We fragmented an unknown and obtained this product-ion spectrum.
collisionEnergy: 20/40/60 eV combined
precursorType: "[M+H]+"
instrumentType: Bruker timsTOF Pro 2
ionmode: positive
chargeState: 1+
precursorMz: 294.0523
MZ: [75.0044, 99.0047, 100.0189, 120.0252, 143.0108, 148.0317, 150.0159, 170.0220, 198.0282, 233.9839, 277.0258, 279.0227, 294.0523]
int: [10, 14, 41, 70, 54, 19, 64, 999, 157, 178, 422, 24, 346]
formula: C10H10F3N3O2S
groups: primary amine; nitrile; sulfonamide; benzene ring; trifluoromethyl
smiles: N#Cc1ccc(S(=O)(=O)NCCN)cc1C(F)(F)F
